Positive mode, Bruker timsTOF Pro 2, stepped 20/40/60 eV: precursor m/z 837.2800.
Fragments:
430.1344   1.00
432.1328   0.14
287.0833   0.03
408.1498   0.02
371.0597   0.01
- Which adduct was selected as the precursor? [2M+Na]+
- Based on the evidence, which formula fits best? C18H25N5O2S2
